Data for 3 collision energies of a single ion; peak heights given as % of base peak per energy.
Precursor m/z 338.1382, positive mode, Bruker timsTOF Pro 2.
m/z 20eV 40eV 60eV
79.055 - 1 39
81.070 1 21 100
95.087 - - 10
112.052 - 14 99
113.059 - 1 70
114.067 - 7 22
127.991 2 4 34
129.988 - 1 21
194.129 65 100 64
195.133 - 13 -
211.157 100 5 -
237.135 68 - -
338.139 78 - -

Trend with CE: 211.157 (C10H19N4O+) dominant early, 81.070 (C6H9+) dominant late.
Question: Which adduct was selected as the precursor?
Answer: [M+H]+
Question: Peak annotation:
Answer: 237.135 C11H17N4O2+; 211.157 C10H19N4O+; 194.129 C10H16N3O+; 127.991 C5H3ClNO+; 114.067 C4H8N3O+; 112.052 C4H6N3O+; 81.070 C6H9+; 79.055 C6H7+
Question: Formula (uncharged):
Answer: C15H20ClN5O2
Question: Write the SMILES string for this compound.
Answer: c1[nH]c(C(=O)NC2CCCCC2Cc2n[nH]c(=O)n2C)cc1Cl
